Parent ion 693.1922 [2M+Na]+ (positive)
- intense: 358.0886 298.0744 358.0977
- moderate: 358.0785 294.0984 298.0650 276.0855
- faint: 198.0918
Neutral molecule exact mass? 335.1005. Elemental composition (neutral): C16H17NO7. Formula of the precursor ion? C32H34N2NaO14+. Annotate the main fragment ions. 358.0886 C16H17NNaO7+; 294.0984 C14H16NO6+; 276.0855 C14H14NO5+. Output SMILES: CC(=O)OCC(CO)NC(=O)COc1ccc2ccc(=O)oc2c1. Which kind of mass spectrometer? Bruker timsTOF Pro 2. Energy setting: 60 eV. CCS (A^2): 234.4.
